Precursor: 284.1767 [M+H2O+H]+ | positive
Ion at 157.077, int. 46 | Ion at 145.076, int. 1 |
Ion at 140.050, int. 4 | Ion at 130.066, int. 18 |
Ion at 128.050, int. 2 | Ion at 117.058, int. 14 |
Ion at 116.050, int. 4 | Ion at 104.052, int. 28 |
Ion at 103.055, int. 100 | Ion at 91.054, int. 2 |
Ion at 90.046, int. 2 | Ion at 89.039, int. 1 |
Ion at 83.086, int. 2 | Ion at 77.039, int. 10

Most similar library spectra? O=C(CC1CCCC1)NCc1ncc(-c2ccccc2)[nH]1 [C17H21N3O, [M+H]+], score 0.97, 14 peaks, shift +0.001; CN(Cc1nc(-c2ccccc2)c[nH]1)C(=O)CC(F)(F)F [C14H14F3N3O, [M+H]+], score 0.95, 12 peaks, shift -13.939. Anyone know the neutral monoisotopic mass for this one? 265.1590. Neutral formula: C14H20FN3O. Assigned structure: CC(C)NC(=O)CN1CCN(C)c2cc(F)ccc21. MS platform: Bruker timsTOF Pro 2. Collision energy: 60 eV. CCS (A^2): 175.9.
